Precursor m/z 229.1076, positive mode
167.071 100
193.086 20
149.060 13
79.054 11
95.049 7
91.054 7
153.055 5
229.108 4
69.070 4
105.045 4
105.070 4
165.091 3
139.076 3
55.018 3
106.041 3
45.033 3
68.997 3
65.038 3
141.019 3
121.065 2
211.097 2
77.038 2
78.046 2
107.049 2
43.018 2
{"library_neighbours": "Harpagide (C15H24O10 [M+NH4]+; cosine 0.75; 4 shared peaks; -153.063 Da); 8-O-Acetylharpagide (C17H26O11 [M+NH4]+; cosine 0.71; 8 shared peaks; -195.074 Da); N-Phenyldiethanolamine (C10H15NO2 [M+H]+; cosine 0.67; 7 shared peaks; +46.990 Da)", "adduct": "[M+H]+", "candidate_formulas": "C12H20S2 (-1.4 ppm), C11H16O5 (+2.4 ppm), C9H18F2O2S (+3.4 ppm); 6 CHNOPSFCl formulas within 5 ppm", "formula": "C11H16O5", "precursor_ion": "C11H17O5+", "fragments": "193.086 C11H13O3+; 167.071 C9H11O3+; 153.055 C8H9O3+; 149.060 C9H9O2+; 95.049 C6H7O+", "np_class": "Polyketides; Cyclic polyketides; 2-pyrone derivatives", "smiles": "COc1cc(=O)oc(C(C)C(C)O)c1CO", "name": "(7S,8R)-(-)-Chlamydospordiol", "reported_from": "Gibberella tricincta", "instrument": "Orbitrap ID-X", "collision_energy": "stepped or merged NCE 15/20/60"}
